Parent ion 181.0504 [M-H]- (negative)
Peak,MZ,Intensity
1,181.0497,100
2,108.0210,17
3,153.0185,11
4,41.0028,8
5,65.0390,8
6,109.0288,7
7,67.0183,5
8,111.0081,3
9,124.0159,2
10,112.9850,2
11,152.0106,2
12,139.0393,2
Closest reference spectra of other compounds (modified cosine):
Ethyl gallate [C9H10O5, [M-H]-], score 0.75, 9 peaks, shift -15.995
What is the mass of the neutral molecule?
182.0579
Possible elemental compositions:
C7H12F2OS (-0.1 ppm), C9H10O4 (-1.3 ppm), C4H11ClN4O2 (+3.4 ppm)
Formula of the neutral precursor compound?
C9H10O4
Assign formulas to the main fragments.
153.0185 C7H5O4-, 109.0288 C6H5O2-, 108.0210 C6H4O2-, 65.0390 C5H5-, 41.0028 C2HO-
Chemical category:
Benzene and substituted derivatives
What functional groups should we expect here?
ester, phenol, benzene ring
What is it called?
Ethyl 3,5-dihydroxybenzoate
Structure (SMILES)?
O(CC)C(=O)c1cc(O)cc(O)c1
Which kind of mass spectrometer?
Orbitrap ID-X
Which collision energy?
stepped or merged NCE 20/45/60
